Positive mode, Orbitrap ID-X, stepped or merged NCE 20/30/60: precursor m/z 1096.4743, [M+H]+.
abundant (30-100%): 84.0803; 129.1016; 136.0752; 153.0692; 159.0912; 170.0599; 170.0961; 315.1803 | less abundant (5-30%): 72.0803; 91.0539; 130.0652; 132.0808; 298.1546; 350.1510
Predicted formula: C54H69N11O10S2. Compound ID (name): Lanreotide. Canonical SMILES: CC(C)C1NC(=O)C(CCCCN)NC(=O)C(Cc2c[nH]c3ccccc23)NC(=O)C(Cc2ccc(O)cc2)NC(=O)C(NC(=O)C(N)Cc2ccc3ccccc3c2)CSSCC(C(=O)NC(C(N)=O)C(C)O)NC1=O.
